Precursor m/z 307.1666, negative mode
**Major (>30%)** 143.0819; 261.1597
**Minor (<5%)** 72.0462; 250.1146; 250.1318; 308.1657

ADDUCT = [M+HCOO]-
NEUTRAL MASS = 262.1681
FORMULA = C15H22N2O2
PRECURSOR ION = C16H23N2O4-
RDBE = 6
GROUPS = alcohol, urea, benzene ring
SMILES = OCC1(NC(=O)NCCc2ccccc2C)CCC1
INSTRUMENT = Bruker timsTOF Pro 2
COLLISION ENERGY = 20/40/60 eV combined
CCS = 178.5
